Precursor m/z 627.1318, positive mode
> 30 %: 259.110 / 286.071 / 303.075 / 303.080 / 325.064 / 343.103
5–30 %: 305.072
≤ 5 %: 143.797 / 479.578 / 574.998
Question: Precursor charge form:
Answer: [2M+Na]+
Question: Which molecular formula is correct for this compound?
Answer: C15H14N2O3S
Question: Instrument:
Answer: Bruker timsTOF Pro 2
Question: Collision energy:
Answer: 40 eV
Question: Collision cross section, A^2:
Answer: 235.2
